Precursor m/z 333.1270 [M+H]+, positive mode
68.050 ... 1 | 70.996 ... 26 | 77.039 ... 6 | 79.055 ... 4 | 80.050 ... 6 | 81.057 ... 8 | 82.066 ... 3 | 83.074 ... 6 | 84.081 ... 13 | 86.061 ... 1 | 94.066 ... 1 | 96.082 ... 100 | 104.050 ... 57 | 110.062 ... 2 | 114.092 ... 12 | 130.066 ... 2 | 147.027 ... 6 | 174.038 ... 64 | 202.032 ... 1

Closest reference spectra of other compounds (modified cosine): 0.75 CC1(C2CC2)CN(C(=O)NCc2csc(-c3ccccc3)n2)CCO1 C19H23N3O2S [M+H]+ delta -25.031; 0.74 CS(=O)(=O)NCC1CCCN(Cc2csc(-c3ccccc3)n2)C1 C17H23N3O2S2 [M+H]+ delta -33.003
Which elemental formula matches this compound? C17H20N2O3S
Please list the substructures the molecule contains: amide; alcohol; benzene ring; piperidine; thiazole
What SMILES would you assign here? O=C(Cc1csc(-c2ccccc2)n1)N1CCCC(O)(CO)C1
What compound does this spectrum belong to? 1-[3-hydroxy-3-(hydroxymethyl)piperidin-1-yl]-2-(2-phenyl-1,3-thiazol-4-yl)ethan-1-one
Instrument: Bruker timsTOF Pro 2
CE: 60 eV
Collision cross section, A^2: 179.3
